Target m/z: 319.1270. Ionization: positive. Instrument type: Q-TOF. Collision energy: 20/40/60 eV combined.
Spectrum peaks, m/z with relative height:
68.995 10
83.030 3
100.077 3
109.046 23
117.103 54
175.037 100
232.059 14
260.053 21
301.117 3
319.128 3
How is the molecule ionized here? [M+H]+. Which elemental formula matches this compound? C14H17F3N2O3. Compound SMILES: CC(C)NC(=O)CNC(=O)Cc1ccc(OC(F)(F)F)cc1. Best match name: N-(propan-2-yl)-2-{2-[4-(trifluoromethoxy)phenyl]acetamido}acetamide.
